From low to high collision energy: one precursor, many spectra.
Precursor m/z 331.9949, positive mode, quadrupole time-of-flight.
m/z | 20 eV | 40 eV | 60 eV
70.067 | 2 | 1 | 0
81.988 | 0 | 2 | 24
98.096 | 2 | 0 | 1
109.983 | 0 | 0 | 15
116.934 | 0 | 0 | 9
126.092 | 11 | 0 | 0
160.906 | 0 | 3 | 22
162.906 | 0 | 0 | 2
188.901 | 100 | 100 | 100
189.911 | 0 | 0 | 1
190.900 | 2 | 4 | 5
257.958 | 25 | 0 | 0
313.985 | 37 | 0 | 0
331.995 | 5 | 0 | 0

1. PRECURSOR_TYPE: [M+H]+
2. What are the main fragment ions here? 313.985 C12H13BrNO2S+; 257.958 C9H9BrNOS+; 188.901 C5H2BrOS+; 160.906 C4H2BrS+; 126.092 C7H12NO+; 109.983 C5H2OS+; 81.988 C4H2S+
3. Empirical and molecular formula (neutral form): C12H14BrNO3S
4. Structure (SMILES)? CC(CN(C(=O)c1sccc1Br)C1CC1)C(=O)O
